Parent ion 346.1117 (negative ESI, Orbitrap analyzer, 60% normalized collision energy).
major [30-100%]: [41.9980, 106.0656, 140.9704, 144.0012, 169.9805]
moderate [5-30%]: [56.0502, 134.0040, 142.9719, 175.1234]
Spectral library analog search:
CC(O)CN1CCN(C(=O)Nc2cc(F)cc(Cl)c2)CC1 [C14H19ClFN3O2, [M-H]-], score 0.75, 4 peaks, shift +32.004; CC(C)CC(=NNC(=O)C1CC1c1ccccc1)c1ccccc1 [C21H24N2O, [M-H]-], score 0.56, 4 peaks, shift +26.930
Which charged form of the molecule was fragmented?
[M-H]-
Neutral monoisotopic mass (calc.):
347.1201
Formula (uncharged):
C18H19ClFN3O
The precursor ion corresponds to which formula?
C18H18ClFN3O-
Formula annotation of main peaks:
144.0012 C6H4ClFN-, 106.0656 C7H8N-, 41.9980 CNO-
What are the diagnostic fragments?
41.9980 = cyanate
Unsaturation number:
10
Any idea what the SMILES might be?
Cc1ccccc1N1CCN(C(=O)Nc2ccc(F)c(Cl)c2)CC1
